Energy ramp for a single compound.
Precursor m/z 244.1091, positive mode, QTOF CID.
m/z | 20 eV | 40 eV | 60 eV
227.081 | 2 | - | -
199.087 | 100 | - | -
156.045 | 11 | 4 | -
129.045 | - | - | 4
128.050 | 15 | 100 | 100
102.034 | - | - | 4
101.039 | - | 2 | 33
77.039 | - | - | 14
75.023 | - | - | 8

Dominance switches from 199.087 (C12H11N2O+) to 128.050 (C9H6N+) across the collision energy range.
Fragmented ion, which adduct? [M+H]+. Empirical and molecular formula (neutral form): C13H13N3O2. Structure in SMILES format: CC(NC(=O)c1nccc2ccccc12)C(N)=O.
